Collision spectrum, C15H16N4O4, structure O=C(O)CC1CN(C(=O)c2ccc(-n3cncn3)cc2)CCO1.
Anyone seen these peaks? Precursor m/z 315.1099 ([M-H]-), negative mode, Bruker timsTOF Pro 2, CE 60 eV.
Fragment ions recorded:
mz: 144.056, 143.048, 68.025
int: 100, 11, 16
